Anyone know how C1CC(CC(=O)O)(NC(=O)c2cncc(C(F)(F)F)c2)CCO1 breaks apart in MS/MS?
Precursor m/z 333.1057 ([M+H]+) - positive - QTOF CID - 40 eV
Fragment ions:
146.022 4
148.038 20
164.033 3
174.017 8
191.044 100
217.023 2
226.048 2
273.086 4
333.107 2
